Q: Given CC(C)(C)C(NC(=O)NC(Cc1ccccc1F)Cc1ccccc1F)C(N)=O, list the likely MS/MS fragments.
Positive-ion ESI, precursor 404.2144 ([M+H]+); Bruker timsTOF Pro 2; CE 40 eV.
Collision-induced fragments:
DOMINANT [> 30 %]: [86.096]
INTERMEDIATE [5–30 %]: [70.063, 310.073]
MINOR [≤ 5 %]: [221.052]
